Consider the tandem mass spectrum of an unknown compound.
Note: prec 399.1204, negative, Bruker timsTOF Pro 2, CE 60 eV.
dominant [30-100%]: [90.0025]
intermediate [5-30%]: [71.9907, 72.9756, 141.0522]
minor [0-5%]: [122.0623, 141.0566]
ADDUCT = [M+HCOO]-
PRECURSOR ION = C18H21F2N2O4S-
FORMULA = C17H20F2N2O2S
SMILES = Cc1noc(C)c1CSCC(=O)NCC(C)c1ccc(F)c(F)c1
